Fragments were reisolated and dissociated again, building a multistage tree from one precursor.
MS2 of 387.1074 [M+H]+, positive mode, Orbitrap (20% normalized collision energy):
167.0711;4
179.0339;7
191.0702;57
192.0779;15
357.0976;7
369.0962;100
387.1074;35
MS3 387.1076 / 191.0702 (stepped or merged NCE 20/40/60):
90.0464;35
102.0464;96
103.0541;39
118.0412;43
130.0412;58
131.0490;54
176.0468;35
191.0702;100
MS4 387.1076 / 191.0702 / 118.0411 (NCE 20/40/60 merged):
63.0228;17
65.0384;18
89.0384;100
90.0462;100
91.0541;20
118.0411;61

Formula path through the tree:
C20H19O8+, minus C9H8O5 gives C11H11O3+, minus C3H5O2 gives C8H6O+
Question: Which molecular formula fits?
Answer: C20H18O8
Question: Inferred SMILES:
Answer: COc1cc(C2Oc3cc4oc(=O)ccc4cc3OC2CO)cc(OC)c1O
Question: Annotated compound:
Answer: Moluccanin
